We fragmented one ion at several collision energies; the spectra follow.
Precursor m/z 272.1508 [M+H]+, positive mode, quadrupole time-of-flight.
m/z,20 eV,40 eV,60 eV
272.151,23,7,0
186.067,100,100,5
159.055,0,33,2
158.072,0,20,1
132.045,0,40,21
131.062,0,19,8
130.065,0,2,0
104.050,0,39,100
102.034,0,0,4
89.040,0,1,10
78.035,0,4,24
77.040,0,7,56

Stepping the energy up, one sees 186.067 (C10H8N3O+) lose its lead to 104.050 (C7H6N+).
FRAGMENTS	186.067 C10H8N3O+; 158.072 C9H8N3+; 132.045 C8H6NO+; 104.050 C7H6N+; 89.040 C7H5+; 78.035 C5H4N+; 77.040 C6H5+
FORMULA	C14H17N5O
SMILES	Cc1cc(-n2cncn2)ccc1C(=O)N1CCNCC1
